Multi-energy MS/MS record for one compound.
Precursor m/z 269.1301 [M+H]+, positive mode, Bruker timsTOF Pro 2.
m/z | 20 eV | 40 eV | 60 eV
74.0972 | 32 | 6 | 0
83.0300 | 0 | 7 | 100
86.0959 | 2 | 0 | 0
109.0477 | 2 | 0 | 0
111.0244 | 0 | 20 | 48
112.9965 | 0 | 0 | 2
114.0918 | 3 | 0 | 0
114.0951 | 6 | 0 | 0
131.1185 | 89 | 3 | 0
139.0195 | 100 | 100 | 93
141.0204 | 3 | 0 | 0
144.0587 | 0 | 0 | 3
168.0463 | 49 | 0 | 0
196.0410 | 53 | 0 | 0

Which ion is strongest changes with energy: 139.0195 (C7H4FO2+) at the low end, 83.0300 (C5H4F+) at the high end.
1. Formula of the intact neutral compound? C13H17FN2O3
2. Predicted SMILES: CC(C)CNC(=O)CNC(=O)c1cc(F)ccc1O
